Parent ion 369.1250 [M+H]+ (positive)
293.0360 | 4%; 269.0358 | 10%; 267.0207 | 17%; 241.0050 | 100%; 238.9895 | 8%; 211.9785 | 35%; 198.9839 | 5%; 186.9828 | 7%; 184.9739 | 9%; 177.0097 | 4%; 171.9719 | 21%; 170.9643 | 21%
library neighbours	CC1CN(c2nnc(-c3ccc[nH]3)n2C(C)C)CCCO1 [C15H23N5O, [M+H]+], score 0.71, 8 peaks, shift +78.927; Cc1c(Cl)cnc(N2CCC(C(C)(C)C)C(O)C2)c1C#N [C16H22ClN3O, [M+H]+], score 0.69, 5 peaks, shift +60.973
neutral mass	368.1171
candidate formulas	C11H20N4O10 (-0.6 ppm), C17H22Cl2N4O (+1.8 ppm), C10H23F3N4O3S2 (+3.7 ppm), C18H25ClN2S2 (+8.0 ppm), C12H18F2N4O7 (+9.1 ppm); 123 CHNOPSFCl formulas within 10 ppm
formula	C17H22Cl2N4O
fragments	269.0358 C11H11Cl2N4+; 267.0207 C11H9Cl2N4+; 241.0050 C9H7Cl2N4+; 238.9895 C9H5Cl2N4+; 211.9785 C8H4Cl2N3+
rdbe	8
smiles	CCOC1CCN(c2nnc(-c3ccc(Cl)cc3Cl)n2CC)CC1
instrument	Bruker timsTOF Pro 2
collision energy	60 eV
ccs	187.1
